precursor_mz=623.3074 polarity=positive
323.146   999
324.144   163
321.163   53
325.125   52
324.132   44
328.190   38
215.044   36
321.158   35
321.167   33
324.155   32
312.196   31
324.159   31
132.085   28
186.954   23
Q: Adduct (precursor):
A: [2M+Na]+
Q: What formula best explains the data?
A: C16H20N4O2
Q: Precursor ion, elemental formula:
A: C32H40N8NaO4+
Q: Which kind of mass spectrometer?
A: Bruker timsTOF Pro 2
Q: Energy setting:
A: 60 eV
Q: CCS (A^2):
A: 247.7
